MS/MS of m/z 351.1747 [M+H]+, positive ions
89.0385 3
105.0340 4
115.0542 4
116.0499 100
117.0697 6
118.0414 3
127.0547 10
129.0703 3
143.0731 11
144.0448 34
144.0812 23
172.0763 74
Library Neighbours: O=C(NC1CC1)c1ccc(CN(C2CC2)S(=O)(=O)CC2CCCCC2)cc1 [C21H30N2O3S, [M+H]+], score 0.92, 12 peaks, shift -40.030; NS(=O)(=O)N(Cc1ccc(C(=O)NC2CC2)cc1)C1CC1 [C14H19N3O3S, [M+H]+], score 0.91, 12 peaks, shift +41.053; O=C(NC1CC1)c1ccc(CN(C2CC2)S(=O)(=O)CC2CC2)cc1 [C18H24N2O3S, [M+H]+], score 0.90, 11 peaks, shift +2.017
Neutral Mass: 350.1664
Candidate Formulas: C16H31O4PS (-1.8 ppm), C23H23FO2 (-2.2 ppm), C18H26N2O3S (+2.9 ppm), C14H26N2O8 (-4.3 ppm), C10H23ClN10O2 (-5.6 ppm); 52 CHNOPSFCl formulas within 10 ppm
Formula: C18H26N2O3S
Fragments: 172.0763 C11H10NO+; 144.0448 C9H6NO+; 116.0499 C8H6N+
Diagnostic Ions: 105.0340 = benzoyl
Rdbe: 7
Groups: amide, sulfonamide, benzene ring
Smiles: C(CC)CS(=O)(=O)N(Cc1ccc(C(=O)NC2CC2)cc1)C1CC1
Name: N-cyclopropyl-4-[(N-cyclopropylbutane-1-sulfonamido)methyl]benzamide
Instrument: Bruker timsTOF Pro 2
Collision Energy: 40 eV
Ccs: 195.0
